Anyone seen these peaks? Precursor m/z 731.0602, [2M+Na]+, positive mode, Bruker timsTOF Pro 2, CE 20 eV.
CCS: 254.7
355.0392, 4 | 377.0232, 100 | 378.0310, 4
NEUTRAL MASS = 354.0344
FORMULA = C14H14N2O5S2
